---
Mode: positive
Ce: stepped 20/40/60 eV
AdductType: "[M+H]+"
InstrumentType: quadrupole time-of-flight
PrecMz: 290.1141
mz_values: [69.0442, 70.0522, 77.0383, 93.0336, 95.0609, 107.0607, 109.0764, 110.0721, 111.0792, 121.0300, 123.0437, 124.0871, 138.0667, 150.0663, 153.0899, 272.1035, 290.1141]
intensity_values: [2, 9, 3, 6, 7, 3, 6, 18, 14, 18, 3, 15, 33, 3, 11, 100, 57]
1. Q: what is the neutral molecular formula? C14H15N3O4
2. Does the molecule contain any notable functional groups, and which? carboxylic acid, amide, benzene ring, pyrazole
3. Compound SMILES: c1c(OCC(=O)Nc2c(C)n[nH]c2C)cccc1C(=O)O
